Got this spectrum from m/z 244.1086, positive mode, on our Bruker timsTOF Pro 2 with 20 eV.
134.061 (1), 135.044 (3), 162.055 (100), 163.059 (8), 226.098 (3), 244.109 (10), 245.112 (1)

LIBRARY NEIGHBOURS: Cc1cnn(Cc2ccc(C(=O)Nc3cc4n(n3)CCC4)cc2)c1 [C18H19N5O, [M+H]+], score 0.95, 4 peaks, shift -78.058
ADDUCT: [M+H-CH3OH]+
CANDIDATE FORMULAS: C14H17N3O3 (+2.0 ppm), C12H19F2N3S (+2.8 ppm), C10H21F3NO2P (+4.9 ppm); 16 CHNOPSFCl formulas within 10 ppm
FORMULA: C14H17N3O3
PRECURSOR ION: C13H14N3O2+
FRAGMENTS: 162.055 C9H8NO2+, 135.044 C8H7O2+
RDBE: 8
SMILES: COCc1cc(NCc2c[nH]nc2C)cc(C(=O)O)c1
NAME: 3-(methoxymethyl)-5-{[(3-methyl-1H-pyrazol-4-yl)methyl]amino}benzoic acid
